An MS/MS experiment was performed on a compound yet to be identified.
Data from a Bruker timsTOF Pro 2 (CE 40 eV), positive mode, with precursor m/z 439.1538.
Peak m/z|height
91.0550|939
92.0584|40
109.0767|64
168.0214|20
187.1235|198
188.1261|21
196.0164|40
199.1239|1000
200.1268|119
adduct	[M+H]+
formula	C23H23ClN4O3
smiles	n1c(C)c(CNC(=O)CN2C(=O)COc3ccc(Cl)cc32)c(C)n1Cc1ccccc1
